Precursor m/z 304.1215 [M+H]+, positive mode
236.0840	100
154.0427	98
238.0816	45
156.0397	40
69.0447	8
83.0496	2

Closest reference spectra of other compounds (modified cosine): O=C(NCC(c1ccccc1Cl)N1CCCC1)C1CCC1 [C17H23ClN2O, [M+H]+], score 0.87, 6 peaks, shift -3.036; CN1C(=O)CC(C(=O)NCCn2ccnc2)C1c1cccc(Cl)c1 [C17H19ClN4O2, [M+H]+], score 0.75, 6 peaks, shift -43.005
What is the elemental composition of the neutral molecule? C16H18ClN3O
Structure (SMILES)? C=CCCC(=O)NCC(c1ccc(Cl)cc1)n1ccnc1
Instrument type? Bruker timsTOF Pro 2
Which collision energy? 20 eV
CCS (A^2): 173.7
